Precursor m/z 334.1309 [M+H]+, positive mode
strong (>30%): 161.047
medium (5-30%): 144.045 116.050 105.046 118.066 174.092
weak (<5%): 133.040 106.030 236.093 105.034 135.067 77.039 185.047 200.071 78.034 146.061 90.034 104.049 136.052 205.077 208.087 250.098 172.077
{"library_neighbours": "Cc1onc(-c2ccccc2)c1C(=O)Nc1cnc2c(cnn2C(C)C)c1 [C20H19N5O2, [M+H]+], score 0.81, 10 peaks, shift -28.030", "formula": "C18H15N5O2", "rdbe": "14", "groups": "amide, benzene ring", "smiles": "CCc1onc(-c2ccccc2)c1C(=O)Nc1ccc2[nH]nnc2c1", "instrument": "Bruker timsTOF Pro 2", "collision_energy": "40 eV", "ccs": "186.4"}
